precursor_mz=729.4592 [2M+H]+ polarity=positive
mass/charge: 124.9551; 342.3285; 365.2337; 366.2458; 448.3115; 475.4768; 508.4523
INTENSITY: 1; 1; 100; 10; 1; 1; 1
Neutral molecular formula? C22H28N4O. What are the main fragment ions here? 365.2337 C22H29N4O+. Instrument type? Bruker timsTOF Pro 2. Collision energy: 20 eV. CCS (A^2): 280.5.
